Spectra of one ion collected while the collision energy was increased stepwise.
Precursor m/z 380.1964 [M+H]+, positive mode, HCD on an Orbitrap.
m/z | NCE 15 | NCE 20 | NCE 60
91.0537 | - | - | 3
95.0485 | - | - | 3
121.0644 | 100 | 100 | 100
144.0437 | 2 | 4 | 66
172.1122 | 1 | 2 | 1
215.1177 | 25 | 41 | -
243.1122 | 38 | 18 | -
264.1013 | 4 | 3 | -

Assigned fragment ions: 243.1122 C14H15N2O2+, 215.1177 C13H15N2O+, 144.0437 C9H6NO+, 121.0644 C8H9O+
Composition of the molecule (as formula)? C22H25N3O3
Which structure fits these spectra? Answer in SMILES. COc1ccc(CNC(=O)C(NC(=O)c2cc3ccccc3[nH]2)C(C)C)cc1
Best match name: EiM08-08769
